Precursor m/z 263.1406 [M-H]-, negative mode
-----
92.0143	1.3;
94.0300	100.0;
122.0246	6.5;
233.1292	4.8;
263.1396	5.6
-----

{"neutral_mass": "264.1474", "formula": "C14H20N2O3", "fragments": "233.1292 C13H17N2O2-, 122.0246 C6H4NO2-, 94.0300 C5H4NO-", "neutral_losses": "CH2O (formaldehyde) to 233.1292", "groups": "amide; alcohol; pyridine; piperidine", "smiles": "c1ccc(=O)[nH]c1C(=O)N1CCCC(CC)(CO)C1", "instrument": "Bruker timsTOF Pro 2", "collision_energy": "40 eV", "ccs": "160.9"}
